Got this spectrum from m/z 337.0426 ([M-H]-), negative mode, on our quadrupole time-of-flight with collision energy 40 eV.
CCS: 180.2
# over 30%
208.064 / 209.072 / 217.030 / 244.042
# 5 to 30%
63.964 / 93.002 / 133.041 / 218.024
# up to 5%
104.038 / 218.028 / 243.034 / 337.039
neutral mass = 338.0492
precursor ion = C15H14ClN2O3S-
fragments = 209.072 C13H9N2O-; 208.064 C13H8N2O-; 133.041 C7H5N2O-; 93.002 C2H5O2S-; 63.964 O2S-
formula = C15H15ClN2O3S
rdbe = 9
groups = amide, aniline nitrogen, sulfonamide, benzene ring, aryl chloride
smiles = CCS(=O)(=O)Nc1ccc(NC(=O)c2cccc(Cl)c2)cc1
name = 3-chloro-N-(4-ethanesulfonamidophenyl)benzamide
